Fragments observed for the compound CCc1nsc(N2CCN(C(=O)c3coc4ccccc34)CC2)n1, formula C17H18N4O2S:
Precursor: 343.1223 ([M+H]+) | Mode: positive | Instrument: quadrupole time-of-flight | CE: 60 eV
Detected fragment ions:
89.0394 48
115.0552 2
117.0337 10
145.0292 100
